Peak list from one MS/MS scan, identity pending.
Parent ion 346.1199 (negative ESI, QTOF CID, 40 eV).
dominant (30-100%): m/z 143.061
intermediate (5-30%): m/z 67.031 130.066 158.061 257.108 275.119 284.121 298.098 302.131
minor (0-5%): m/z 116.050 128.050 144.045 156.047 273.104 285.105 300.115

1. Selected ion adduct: [M-H]-
2. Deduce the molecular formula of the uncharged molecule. C20H17N3O3
3. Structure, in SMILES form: O=C(O)C1Cc2ccccc2CN1C(=O)c1cccc(-n2cccn2)c1
4. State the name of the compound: 2-[3-(1H-pyrazol-1-yl)benzoyl]-1,2,3,4-tetrahydroisoquinoline-3-carboxylic acid
